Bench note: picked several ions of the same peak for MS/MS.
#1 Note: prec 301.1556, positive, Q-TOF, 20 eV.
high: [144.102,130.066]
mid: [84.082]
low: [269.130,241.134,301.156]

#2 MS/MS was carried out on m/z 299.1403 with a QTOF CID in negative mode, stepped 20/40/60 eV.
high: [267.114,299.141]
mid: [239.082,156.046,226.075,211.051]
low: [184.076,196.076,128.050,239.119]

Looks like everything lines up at 300.1483 from 301.1556 as [M+H]+, 300.1476 from 299.1403 as [M-H]- neutral.
Q: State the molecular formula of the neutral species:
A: C17H20N2O3
Q: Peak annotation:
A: from the [M+H]+ precursor, 144.102 C7H14NO2+, 130.066 C9H8N+, 84.082 C5H10N+
Q: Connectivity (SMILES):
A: COC(=O)C(C)N(C(=O)Cc1c[nH]c2ccccc12)C1CC1
Q: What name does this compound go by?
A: methyl 2-[N-cyclopropyl-2-(1H-indol-3-yl)acetamido]propanoate
